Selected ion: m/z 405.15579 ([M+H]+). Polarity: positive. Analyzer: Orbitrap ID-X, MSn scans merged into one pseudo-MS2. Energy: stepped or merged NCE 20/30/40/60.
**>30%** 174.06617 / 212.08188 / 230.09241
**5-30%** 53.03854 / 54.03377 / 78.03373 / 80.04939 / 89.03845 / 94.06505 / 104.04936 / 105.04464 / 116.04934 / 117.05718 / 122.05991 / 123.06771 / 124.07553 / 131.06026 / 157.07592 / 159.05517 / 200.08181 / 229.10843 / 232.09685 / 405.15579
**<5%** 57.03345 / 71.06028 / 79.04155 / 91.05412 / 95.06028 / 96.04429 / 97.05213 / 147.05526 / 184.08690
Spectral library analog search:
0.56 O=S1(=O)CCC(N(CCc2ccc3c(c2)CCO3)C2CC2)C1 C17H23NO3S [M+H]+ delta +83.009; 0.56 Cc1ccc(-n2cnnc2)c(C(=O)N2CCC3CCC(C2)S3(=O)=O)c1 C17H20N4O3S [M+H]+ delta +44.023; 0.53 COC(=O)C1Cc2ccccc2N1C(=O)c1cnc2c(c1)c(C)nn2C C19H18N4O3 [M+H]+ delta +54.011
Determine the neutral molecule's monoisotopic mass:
404.1485
Possible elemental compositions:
C21H28Cl2F2O (0.0 ppm), C22H20N4O4 (+0.1 ppm), C11H25FN6O7S (-1.1 ppm), C10H23F2N8O5P (-3.0 ppm), C17H35Cl2O2PS (+3.1 ppm); 78 CHNOPSFCl formulas within 5 ppm
Molecular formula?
C22H20N4O4
Propose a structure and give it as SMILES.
O=C(CC1COc2ccccc2O1)N1CC(n2nc(-c3ccncc3)ccc2=O)C1
